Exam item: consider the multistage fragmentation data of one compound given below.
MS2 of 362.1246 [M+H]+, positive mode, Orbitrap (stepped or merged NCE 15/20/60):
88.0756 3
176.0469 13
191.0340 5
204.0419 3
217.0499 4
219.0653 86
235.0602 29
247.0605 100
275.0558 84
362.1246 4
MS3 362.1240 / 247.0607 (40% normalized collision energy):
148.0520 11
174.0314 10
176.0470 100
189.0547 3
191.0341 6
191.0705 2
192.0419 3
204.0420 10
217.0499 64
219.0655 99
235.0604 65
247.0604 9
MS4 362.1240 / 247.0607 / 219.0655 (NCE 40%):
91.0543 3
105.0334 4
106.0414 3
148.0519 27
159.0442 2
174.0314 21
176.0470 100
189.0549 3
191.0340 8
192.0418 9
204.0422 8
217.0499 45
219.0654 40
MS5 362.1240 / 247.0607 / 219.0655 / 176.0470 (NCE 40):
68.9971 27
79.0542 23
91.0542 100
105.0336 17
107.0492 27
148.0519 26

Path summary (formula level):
C18H20NO7+, minus C5H9NO2 gives C13H11O5+, minus CO gives C12H11O4+, minus C2H3O gives C10H8O3+
FORMULA: C18H19NO7
SMILES: COc1cc2c(C)c(CC(=O)N3CCOCC3)c(=O)oc2c(C=O)c1O
